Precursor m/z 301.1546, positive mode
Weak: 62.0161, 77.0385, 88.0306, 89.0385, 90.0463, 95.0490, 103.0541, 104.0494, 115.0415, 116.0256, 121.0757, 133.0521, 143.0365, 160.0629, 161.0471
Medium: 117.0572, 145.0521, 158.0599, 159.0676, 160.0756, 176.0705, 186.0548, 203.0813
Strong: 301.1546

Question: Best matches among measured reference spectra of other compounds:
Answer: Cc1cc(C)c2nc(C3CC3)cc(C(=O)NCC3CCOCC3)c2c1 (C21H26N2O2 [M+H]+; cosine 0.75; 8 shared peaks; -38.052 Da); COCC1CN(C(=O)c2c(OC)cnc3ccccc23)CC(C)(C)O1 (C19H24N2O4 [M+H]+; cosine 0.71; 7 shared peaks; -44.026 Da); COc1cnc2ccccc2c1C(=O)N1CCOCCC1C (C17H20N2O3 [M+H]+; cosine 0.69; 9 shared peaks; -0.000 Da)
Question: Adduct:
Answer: [M+H]+
Question: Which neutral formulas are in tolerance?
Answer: C17H20N2O3 (-0.2 ppm), C8H22FN6O3P (-0.6 ppm), C13H24F3O2P (+2.4 ppm), C12H23F3N2OS (-3.3 ppm), C14H21FN2O4 (-4.0 ppm); 16 CHNOPSFCl formulas within 5 ppm
Question: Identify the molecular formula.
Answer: C17H20N2O3
Question: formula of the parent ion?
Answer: C17H21N2O3+
Question: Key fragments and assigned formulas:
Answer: 160.0756 C10H10NO+, 159.0676 C10H9NO+, 158.0599 C10H8NO+
Question: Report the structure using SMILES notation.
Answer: COc1ccc2nccc(C(=O)NCC3CCOCC3)c2c1
Question: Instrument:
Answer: Orbitrap ID-X, MSn scans merged into one pseudo-MS2
Question: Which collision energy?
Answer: stepped or merged NCE 15/20/40/60
